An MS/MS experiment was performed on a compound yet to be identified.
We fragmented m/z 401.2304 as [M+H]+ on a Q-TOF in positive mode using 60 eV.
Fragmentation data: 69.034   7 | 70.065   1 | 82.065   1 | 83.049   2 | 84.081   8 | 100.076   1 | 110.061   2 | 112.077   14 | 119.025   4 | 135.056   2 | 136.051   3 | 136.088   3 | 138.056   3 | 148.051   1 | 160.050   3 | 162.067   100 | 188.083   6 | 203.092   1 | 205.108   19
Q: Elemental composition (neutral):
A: C20H28N6O3
Q: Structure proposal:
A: CC1CN(C(=O)Nc2ccc(N3CCN(C(=O)C4CC4)CC3)nc2)CC1C(N)=O
